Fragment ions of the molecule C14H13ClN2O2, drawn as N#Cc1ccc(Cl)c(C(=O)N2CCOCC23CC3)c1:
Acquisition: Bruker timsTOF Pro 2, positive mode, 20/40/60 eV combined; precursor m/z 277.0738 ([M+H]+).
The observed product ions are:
Dominant [over 30%] at m/z 135.995 [C7H3ClN+],163.992 [C8H3ClNO+].
Intermediate [5 to 30%] at m/z 100.019 [C7H2N+],208.017 [C10H7ClNO2+],277.075 [C14H14ClN2O2+].
Minor [up to 5%] at m/z 96.081 [C6H10N+],99.011 [C7HN+],207.032 [C10H8ClN2O+].
